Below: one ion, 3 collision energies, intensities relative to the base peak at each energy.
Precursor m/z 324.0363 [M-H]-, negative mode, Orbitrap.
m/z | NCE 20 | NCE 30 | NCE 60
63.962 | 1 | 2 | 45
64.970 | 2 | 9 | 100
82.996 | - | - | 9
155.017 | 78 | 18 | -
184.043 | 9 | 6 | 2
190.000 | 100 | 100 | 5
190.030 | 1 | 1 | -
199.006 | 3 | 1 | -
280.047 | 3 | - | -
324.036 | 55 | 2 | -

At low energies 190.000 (C6H8NO2S2-) dominates the spectrum; 64.970 (HO2S-) does so at high energies.
Peak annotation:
190.000 C6H8NO2S2-, 155.017 C7H7O2S-, 64.970 HO2S-, 63.962 O2S-
Molecular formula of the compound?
C14H15NO4S2
Inferred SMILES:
Cc1ccc(C(=O)O)cc1S(=O)(=O)N(C)Cc1cccs1
